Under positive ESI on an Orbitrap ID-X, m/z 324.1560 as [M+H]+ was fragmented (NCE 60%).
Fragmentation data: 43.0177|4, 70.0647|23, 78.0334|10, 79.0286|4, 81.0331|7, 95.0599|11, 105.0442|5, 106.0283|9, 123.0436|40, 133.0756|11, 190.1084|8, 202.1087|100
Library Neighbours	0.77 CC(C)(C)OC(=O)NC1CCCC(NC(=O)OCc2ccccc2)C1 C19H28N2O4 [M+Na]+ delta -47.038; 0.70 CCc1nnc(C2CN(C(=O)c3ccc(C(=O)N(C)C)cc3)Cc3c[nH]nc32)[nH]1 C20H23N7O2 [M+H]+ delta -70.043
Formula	C16H17N7O
Diagnostic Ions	70.0647 = pyrrolinium (proline/pyrrolidine immonium)
Groups	amide, pyridine, pyrrolidine
Smiles	O=C(NCc1nnc2ccc(N3CCCC3)nn12)c1ccncc1
